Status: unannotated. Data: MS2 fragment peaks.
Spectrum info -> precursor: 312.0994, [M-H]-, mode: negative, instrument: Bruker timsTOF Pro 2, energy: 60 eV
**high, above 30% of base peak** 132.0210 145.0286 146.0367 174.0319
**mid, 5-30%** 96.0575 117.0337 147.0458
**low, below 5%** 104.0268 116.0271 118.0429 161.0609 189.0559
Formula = C16H15N3O4
Smiles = COc1ccc2c(CC(=O)NCc3cc[nH]n3)cc(=O)oc2c1
Name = 2-(7-methoxy-2-oxo-2H-chromen-4-yl)-N-[(1H-pyrazol-3-yl)methyl]acetamide
